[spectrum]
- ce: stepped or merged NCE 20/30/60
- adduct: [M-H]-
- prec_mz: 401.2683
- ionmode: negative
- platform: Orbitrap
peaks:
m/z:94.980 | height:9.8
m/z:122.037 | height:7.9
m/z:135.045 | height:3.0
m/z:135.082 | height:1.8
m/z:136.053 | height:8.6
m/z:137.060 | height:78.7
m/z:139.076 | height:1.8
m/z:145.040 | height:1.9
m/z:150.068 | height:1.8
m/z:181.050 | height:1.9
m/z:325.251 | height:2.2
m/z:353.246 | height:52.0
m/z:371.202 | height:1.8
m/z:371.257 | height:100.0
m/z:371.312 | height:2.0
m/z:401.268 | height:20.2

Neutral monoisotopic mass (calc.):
402.2770
Which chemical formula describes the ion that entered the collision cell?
C25H37O4-
Can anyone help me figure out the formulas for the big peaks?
371.257 C24H35O3-, 353.246 C24H33O2-
What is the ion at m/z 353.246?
C24H33O2-
In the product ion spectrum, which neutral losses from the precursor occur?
CH2O (formaldehyde) to 371.257
Predicted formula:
C25H38O4
Determine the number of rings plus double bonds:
7
Class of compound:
Alcohols and polyols
Functional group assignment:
ketone, alcohol
Substance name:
Terpestacin
Output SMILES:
C1(C(C)CO)=C(O)C(=O)C2(C)CC=C(C)CCC=C(C)CCC(O)C(C)=CCC12
Which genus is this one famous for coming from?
Arthrinium
